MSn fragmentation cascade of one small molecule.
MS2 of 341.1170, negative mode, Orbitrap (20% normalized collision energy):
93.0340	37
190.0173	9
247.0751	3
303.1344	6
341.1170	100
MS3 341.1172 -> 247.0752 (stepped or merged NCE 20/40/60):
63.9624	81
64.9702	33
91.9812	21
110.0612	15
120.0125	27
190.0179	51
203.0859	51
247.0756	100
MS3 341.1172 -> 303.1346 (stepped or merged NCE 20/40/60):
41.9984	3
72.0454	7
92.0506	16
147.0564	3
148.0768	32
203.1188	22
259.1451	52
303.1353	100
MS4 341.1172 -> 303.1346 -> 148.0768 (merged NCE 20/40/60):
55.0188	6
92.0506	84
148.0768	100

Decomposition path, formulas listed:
C15H21N2O5S- -(C6H6O)-> C9H15N2O4S-
{"adduct": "[M-H]-", "formula": "C15H22N2O5S", "smiles": "CN(CCOc1ccccc1)S(=O)(=O)N1CCC(C(=O)O)CC1"}
